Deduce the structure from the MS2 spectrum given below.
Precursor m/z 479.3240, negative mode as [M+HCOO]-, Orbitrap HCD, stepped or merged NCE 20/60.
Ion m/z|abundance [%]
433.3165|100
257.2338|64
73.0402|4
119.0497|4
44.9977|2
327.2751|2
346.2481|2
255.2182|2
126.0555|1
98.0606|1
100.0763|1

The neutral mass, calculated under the [M+HCOO]- assumption, is 479.3240 - 44.9982 = 434.3258 Da.
At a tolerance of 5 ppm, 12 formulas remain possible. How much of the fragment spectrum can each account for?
C24H42N4O3 +0.2 ppm, 100%
C19H43ClN8O +2.2 ppm, 98%
C21H43FN4O4 -2.4 ppm, 98%
C18H43N8O2P +2.6 ppm, 100%
Tie-break: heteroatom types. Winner C24H42N4O3 (+0.2 ppm, RDBE 6); runner-up C18H43N8O2P needs more element kinds.
Top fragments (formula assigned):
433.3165 C24H41N4O3-, loss of formic acid from the adduct (CH2O2)
257.2338 C13H29N4O-, loss of C12H14O4
119.0497 C8H7O-, loss of C17H36N4O4
Bond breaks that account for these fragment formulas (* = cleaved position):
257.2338 *NC(*)C(=O)NCCCCCCCNCCCCN
119.0497 *C(*)Cc1ccc(O)cc1
Conclusion: Philanthotoxin-74, C24H42N4O3, CCCC(=O)NC(Cc1ccc(O)cc1)C(=O)NCCCCCCCNCCCCN.
